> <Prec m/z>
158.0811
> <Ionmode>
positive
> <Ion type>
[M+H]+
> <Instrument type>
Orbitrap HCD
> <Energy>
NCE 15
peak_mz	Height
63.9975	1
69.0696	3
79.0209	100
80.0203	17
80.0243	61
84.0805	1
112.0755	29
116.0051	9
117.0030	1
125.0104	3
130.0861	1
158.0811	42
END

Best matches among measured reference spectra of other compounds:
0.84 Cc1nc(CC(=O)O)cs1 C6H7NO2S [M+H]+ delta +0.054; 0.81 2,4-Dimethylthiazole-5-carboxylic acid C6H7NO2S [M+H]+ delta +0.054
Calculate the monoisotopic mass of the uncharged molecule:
157.0739
Top-ranked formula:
C7H11NO3
Annotate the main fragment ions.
112.0755 C6H10NO+
Unsaturation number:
3
Best-matching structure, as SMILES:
C1(=O)CCCCC(C(=O)O)N1
Record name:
7-oxoazepane-2-carboxylic acid
